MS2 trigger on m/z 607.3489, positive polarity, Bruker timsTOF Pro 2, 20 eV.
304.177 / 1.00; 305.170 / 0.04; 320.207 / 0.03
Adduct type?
[2M+H]+
Which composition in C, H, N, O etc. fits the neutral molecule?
C15H21N5O2
Major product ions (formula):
304.177 C15H22N5O2+
